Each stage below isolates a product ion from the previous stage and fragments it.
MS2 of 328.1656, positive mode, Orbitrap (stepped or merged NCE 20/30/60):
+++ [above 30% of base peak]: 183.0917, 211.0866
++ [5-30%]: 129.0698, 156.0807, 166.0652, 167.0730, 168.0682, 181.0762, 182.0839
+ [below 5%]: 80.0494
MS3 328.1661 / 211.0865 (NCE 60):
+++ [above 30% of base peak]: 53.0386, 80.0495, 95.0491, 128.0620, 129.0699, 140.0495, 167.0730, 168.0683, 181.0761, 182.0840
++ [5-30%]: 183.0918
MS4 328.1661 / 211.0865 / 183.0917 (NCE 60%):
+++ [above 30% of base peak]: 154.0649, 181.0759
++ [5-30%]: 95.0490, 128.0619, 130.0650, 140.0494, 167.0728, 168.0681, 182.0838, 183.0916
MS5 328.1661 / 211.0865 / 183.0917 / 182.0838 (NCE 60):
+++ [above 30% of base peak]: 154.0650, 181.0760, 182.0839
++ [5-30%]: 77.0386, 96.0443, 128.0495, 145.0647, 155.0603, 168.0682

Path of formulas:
C18H22N3O3+, minus C5H11NO2 gives C13H11N2O+, minus CO gives C12H11N2+, minus H gives C12H10N2+
Which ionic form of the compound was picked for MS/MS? [M+H]+. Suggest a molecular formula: C18H21N3O3. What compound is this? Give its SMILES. O=C(NCC1COCCO1)c1cnn(-c2ccccc2)c1C1CC1.
